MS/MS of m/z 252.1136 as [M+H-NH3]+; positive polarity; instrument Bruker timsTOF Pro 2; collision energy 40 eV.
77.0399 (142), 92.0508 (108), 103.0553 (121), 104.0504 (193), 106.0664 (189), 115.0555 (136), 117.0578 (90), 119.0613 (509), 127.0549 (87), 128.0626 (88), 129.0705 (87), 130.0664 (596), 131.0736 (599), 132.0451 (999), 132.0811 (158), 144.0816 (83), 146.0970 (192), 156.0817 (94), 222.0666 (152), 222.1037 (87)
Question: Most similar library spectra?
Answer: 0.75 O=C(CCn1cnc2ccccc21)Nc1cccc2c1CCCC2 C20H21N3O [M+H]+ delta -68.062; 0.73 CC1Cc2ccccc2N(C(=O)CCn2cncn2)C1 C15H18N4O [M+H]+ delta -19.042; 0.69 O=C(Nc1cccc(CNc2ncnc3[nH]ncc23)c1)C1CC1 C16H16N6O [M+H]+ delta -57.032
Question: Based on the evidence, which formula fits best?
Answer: C15H16N4O
Question: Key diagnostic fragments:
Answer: 77.0399 = phenyl
Question: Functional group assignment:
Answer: amide; primary amine; benzene ring; pyrimidine
Question: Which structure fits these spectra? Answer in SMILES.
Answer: NCc1cccc(NC(=O)c2ccnc(C3CC3)n2)c1
